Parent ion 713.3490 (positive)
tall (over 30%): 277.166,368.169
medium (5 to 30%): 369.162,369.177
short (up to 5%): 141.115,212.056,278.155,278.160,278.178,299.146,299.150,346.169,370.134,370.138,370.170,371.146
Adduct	[2M+Na]+
Neutral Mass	345.1801
Formula	C17H23N5O3
Fragments	368.169 C17H23N5NaO3+, 277.166 C14H21N4O2+
Groups	amide, tertiary amine, piperazine, pyrazole
Smiles	CC1Cc2c(C(=O)N3CCN(Cc4ccon4)CC3)n[nH]c2C(C)O1
Instrument	Bruker timsTOF Pro 2
Collision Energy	40 eV
Ccs	263.8
